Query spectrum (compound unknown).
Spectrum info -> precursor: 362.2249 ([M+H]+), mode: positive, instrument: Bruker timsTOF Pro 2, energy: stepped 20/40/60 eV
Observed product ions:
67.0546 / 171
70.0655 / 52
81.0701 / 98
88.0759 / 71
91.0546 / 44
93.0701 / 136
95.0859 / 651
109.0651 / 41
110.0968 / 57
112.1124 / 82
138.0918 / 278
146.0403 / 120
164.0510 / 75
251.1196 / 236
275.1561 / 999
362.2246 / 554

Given [M+H]+, one obtains M = 362.2249 - 1.0073 = 361.2176 Da.
There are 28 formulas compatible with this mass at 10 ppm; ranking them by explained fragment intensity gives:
C20H28FN3O2 +3.0 ppm, 100%
C22H32ClNO +1.1 ppm, 94%
C21H32NO2P +1.5 ppm, 94%
C23H27N3O +6.1 ppm, 94%
C15H31N5O3S +7.9 ppm, 92%
C23H27N3O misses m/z 146.0403; C20H28FN3O2 gets it as C9H5FN+.
Final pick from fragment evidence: C20H28FN3O2, at +3.0 ppm, RDBE 8.
Sub-formulas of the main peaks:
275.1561 C16H20FN2O+, loss of morpholine (C4H9NO)
251.1196 C13H16FN2O2+, loss of C7H13N
138.0918 C8H12NO+, loss of C12H17FN2O
95.0859 C7H11+, loss of C13H18FN3O2
67.0546 C5H7+, loss of C15H22FN3O2
These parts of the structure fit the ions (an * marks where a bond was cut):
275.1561 *C(CNC(=O)N1CCC(C2CC2)C1)c1ccccc1F
251.1196 *C(=O)NCC(c1ccccc1F)N1CCOCC1
138.0918 *C(=O)N1CCC(C2CC2)C1
95.0859 *CCC(C*)C1CC1
Record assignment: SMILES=O=C(NCC(c1ccccc1F)N1CCOCC1)N1CCC(C2CC2)C1; formula=C20H28FN3O2
